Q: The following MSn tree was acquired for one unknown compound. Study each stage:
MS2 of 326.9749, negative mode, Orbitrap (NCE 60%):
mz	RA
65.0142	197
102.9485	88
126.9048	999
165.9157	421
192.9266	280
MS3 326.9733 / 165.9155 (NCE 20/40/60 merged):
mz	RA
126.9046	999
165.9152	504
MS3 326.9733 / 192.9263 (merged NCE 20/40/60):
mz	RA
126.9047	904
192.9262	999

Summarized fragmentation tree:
C10H8IN4O-, minus C7H6N2O gives C3H2IN2-
{"adduct": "[M-H]-", "formula": "C10H9IN4O", "smiles": "O=C(NCc1ccccn1)c1[nH]ncc1I"}
